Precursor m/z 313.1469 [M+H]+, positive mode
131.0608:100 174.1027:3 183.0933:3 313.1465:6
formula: C17H17FN4O
fragments: 183.0933 C9H12FN2O+; 131.0608 C8H7N2+
smiles: CN(CC(=O)Nc1cccc(F)c1)Cc1ccc2cn[nH]c2c1
name: N-(3-fluorophenyl)-2-{[(1H-indazol-6-yl)methyl](methyl)amino}acetamide
instrument: Bruker timsTOF Pro 2
collision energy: 20 eV
ccs: 176.1
